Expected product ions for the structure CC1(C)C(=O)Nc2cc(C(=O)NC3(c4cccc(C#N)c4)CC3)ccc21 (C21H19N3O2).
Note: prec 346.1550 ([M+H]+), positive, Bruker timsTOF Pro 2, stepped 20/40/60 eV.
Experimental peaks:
Ion m/z, Relative intensity
188.0717, 1.00
173.0478, 0.04
160.0764, 0.32
145.0531, 0.13
132.0818, 0.08
131.0734, 0.02
117.0582, 0.12
Ion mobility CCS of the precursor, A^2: 195.8
